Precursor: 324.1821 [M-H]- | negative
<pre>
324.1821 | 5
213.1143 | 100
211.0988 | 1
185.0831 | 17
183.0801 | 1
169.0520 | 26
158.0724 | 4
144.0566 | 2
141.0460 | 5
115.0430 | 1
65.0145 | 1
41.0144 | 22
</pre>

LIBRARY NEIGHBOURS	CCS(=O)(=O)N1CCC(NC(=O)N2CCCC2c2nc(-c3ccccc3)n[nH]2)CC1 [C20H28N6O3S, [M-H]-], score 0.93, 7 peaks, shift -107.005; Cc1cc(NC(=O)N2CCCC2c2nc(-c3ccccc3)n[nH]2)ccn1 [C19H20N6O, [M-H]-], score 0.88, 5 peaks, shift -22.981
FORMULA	C18H23N5O
SMILES	O=C(NC1CCCC1)N1CCCC1c1nc(-c2ccccc2)n[nH]1
INSTRUMENT	Orbitrap ID-X, MSn scans merged into one pseudo-MS2
COLLISION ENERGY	NCE 20/30/40/60 merged
